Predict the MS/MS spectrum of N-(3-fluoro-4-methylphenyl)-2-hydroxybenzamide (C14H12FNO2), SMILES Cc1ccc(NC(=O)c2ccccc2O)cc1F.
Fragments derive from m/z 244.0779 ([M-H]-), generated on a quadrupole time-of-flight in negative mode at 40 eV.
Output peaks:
# S [30-100%]
124.057 [C7H7FN-]
# M [5-30%]
93.036, 104.051 [C7H6N-]
# W [0-5%]
103.043 [C7H5N-]
CCS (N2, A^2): 152.3
